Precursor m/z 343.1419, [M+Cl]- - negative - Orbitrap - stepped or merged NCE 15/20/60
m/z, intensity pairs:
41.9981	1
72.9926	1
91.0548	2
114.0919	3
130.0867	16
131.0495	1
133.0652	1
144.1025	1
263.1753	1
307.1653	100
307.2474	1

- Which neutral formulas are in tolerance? C10H25N6O3P (-0.2 ppm), C11H25ClN6O2 (-0.8 ppm), C16H24N2O4 (-3.6 ppm); 9 CHNOPSFCl formulas within 5 ppm
- Which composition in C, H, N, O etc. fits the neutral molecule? C16H24N2O4
- Class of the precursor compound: Organic acids and derivatives > Peptidomimetics > Hybrid peptides
- Translate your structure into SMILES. CC(C)CC(NC(=O)C(O)C(N)Cc1ccccc1)C(=O)O
- Annotated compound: Bestatin
- What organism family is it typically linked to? Streptomycetaceae
